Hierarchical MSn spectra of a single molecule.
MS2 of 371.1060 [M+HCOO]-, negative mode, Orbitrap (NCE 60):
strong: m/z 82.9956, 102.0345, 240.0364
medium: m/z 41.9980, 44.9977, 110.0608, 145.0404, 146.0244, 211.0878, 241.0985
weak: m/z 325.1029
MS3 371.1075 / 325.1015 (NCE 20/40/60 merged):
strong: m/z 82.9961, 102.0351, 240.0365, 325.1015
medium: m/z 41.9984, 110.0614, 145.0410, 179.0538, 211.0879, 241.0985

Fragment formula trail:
C19H19N2O4S-, minus CH2O2 gives C18H17N2O2S-
{"formula": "C18H18N2O2S", "smiles": "N#Cc1cccc(C(=O)NC(c2cccs2)C2CCOCC2)c1"}
